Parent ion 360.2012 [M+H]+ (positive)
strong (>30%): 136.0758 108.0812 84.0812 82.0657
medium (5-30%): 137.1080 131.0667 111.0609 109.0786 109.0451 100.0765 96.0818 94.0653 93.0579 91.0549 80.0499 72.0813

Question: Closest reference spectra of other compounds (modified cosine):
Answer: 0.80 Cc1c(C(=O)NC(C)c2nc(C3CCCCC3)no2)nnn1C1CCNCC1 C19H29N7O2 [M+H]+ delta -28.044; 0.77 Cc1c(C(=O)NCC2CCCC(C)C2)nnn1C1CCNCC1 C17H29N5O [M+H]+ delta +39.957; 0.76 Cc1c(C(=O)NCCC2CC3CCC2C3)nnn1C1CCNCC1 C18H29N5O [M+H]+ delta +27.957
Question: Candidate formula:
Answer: C16H24F3N5O
Question: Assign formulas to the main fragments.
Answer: 108.0812 C7H10N+, 84.0812 C5H10N+, 82.0657 C5H8N+
Question: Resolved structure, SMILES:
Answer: Cc1c(C(=O)NC2CCCCC2C(F)(F)F)nnn1C1CCNCC1
Question: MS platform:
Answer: Bruker timsTOF Pro 2
Question: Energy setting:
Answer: 60 eV
Question: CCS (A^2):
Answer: 194.4
